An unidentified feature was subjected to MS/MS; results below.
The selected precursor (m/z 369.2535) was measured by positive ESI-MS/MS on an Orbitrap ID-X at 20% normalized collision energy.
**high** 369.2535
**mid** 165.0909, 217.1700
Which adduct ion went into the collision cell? [M+H]+. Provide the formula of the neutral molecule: C23H32N2O2. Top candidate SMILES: c1(OC)cc(CCN2CCN(CCCc3ccccc3)CC2)ccc1OC. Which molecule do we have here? Cutamesine.
